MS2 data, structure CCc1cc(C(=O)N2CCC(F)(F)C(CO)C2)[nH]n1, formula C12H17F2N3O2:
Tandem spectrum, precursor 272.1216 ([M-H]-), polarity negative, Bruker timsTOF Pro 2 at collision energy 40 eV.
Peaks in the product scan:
major [above 30% of base peak] at m/z 80.051 [C5H6N-] 95.061 [C5H7N2-] 175.088 [C10H11N2O-] 202.099 [C11H12N3O-].
moderate [5-30%] at m/z 92.051 106.030 [C6H4NO-] 138.068 [C6H8N3O-] 187.088 214.098 [C12H12N3O-].
minor [below 5%] at m/z 78.035 [C5H4N-] 110.061 [C6H8NO-] 119.061 133.041 [C7H5N2O-] 147.093 148.052 150.069 160.088 [C9H10N3-] 173.059 222.104 [C11H13FN3O-] 232.109 [C12H14N3O2-].
